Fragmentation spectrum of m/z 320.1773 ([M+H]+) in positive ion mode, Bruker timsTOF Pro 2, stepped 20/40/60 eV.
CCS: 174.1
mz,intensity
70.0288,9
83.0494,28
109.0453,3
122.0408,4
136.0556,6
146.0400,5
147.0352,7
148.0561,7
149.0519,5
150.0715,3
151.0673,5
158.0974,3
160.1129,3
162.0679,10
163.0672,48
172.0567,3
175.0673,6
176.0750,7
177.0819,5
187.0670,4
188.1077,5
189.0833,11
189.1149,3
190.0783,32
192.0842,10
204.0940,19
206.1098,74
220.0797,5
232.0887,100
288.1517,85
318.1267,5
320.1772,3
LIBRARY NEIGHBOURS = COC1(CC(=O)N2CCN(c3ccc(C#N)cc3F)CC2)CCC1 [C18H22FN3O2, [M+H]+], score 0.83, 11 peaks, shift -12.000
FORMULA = C17H22FN3O2
FRAGMENTS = 288.1517 C16H19FN3O+, 232.0887 C12H11FN3O+, 206.1098 C11H13FN3+, 204.0940 C11H11FN3+, 190.0783 C10H9FN3+, 189.0833 C11H10FN2+, 163.0672 C9H8FN2+, 83.0494 C5H7O+
GROUPS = amide; methoxy; aniline nitrogen; nitrile; benzene ring; piperazine; aryl fluoride
SMILES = c1(N2CCN(C(=O)CC(C)(C)OC)CC2)cccc(F)c1C#N
